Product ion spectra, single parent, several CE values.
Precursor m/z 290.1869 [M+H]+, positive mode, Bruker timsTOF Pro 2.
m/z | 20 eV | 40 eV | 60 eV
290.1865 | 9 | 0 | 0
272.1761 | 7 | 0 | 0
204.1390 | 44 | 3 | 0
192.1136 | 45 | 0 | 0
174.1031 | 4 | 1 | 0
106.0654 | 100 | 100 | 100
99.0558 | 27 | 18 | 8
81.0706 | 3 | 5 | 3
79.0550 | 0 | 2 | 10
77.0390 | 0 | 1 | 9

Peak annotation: 204.1390 C13H18NO+; 192.1136 C10H14N3O+; 106.0654 C7H8N+; 99.0558 C4H7N2O+
Top-ranked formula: C16H23N3O2
Structure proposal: CC(C)CCC(=O)Nc1ccccc1CN1CCNC1=O
